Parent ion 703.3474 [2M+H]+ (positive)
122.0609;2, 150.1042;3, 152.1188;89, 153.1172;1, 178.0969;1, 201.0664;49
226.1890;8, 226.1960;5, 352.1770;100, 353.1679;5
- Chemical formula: C19H21N5O2
- Detected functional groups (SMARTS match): amide; methoxy; benzene ring; piperidine; imidazole; pyrazole
- Annotated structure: COc1cccc(-c2cc(C(=O)N3CCC(c4ncc[nH]4)CC3)[nH]n2)c1
- Which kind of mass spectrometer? Bruker timsTOF Pro 2
- Energy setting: 60 eV
- Collision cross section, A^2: 265.4
